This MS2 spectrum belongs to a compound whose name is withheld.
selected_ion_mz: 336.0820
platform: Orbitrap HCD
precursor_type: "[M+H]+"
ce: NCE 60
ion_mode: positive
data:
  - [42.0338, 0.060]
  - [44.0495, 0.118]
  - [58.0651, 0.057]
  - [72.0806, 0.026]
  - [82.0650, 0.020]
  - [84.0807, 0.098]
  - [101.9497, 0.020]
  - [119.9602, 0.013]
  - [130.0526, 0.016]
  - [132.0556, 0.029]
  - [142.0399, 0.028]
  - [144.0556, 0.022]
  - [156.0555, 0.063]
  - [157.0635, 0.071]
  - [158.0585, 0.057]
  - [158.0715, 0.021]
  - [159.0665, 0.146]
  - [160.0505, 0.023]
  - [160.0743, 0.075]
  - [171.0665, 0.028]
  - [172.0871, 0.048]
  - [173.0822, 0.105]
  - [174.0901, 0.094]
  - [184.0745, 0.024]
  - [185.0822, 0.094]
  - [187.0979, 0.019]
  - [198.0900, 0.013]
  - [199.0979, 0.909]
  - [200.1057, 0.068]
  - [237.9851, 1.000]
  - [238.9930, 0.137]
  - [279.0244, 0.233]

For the [M+H]+ case the neutral comes to 336.0820 - 1.0073 = 335.0747 Da.
The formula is C14H18BrN5 (+0.5 ppm, RDBE 8).
Working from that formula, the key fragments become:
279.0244 C11H12BrN4+, loss of C3H7N
238.9930 C8H8BrN4+, loss of C6H11N
237.9851 C8H7BrN4+, loss of C6H12N
199.0979 C11H11N4+, loss of C3H8BrN
185.0822 C10H9N4+, loss of C4H10BrN
174.0901 C9H10N4+, loss of C5H9BrN
173.0822 C9H9N4+, loss of C5H10BrN
84.0807 C5H10N+, loss of C9H9BrN4
44.0495 C2H6N+, loss of C12H13BrN4
Proposed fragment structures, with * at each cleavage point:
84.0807 *CCN(C)CC*
Taken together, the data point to c12c(Br)cn(C3CC3)c1ncnc2N1CCN(C)CC1 (C14H18BrN5).
